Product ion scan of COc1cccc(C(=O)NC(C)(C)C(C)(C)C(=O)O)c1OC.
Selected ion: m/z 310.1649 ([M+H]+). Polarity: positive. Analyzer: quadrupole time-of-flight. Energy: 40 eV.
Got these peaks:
[77.0395,21] <C6H5+>, [121.0291,39] <C7H5O2+>, [122.0366,182] <C7H6O2+>, [150.0318,89], [165.0554,999] <C9H9O3+>
CCS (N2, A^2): 169.9
